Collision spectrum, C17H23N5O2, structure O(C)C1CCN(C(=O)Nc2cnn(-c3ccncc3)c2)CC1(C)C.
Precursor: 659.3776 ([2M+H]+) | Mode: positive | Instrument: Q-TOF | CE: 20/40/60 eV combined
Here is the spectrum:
112.111 2 C7H14N+
144.138 3 C8H18NO+
187.062 41 C9H7N4O+
330.193 100 C17H24N5O2+
